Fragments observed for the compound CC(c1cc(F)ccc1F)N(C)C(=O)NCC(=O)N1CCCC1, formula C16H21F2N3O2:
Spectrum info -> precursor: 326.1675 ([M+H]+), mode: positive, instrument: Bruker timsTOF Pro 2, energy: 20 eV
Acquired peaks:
strong (>30%): 255.0944 155.0818
medium (5-30%): 227.0996 217.0610 172.0938 141.0513 129.1023 72.0808
weak (<5%): 326.1664 198.0724 115.0493
